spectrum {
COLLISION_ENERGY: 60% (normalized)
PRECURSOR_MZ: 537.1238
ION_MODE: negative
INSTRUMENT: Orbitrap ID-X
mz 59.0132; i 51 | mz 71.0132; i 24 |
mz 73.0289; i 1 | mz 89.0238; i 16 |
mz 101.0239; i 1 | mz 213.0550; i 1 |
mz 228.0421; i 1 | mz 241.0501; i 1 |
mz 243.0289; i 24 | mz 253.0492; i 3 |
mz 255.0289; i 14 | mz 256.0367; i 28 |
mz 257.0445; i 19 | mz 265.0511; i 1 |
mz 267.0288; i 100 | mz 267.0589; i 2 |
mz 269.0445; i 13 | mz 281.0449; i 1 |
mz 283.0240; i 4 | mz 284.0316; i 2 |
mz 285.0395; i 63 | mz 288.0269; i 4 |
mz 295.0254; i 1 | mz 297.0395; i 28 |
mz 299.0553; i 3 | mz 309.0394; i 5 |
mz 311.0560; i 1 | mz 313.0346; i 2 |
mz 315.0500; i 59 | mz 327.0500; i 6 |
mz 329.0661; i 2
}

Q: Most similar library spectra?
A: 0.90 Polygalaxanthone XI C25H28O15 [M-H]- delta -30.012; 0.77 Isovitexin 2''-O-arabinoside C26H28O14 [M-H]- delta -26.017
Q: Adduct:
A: [M-H]-
Q: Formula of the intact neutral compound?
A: C24H26O14
Q: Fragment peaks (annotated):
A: 315.0500 C16H11O7-; 285.0395 C15H9O6-; 267.0288 C15H7O5-
Q: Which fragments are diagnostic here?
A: 59.0132 = acetate or sugar cross-ring ion
Q: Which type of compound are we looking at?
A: Organoheterocyclic compounds / Benzopyrans
Q: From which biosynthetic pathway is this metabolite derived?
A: Shikimates and Phenylpropanoids; Xanthones
Q: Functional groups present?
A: phenol; alcohol; benzene ring
Q: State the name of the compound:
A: Sibiricaxanthone B
Q: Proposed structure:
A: O=c1c2cc(O)ccc2oc2cc(O)c(C3OC(CO)C(O)C(O)C3OC3OCC(O)(CO)C3O)c(O)c12
